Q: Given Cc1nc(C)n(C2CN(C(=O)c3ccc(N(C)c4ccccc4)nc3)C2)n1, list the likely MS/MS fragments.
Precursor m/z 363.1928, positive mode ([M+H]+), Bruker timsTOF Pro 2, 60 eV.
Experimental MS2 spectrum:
183.092; 999
197.071; 585
184.099; 446
168.068; 415
224.082; 365
169.076; 253
211.088; 160
106.066; 149
240.113; 129
182.084; 126
107.073; 123
156.081; 115
142.066; 91
196.086; 78
115.055; 76
78.035; 56
213.102; 55
250.097; 45
181.076; 38
130.066; 36
CCS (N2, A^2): 199.4
